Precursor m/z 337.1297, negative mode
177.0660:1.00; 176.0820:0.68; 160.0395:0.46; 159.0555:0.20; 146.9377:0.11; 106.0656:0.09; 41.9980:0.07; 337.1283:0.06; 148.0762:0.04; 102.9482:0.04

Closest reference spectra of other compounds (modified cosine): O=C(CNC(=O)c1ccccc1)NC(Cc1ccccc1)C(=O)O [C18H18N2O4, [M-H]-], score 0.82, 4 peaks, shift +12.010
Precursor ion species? [M-H]-
Enter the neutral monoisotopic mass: 338.1379
Give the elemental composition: C18H18N4O3
Index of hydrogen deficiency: 12
Q: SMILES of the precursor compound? CC(=O)Nc1ccc(C=NNC(=O)CNC(=O)c2ccccc2)cc1
Which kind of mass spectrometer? Orbitrap ID-X
Collision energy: 30% (normalized)
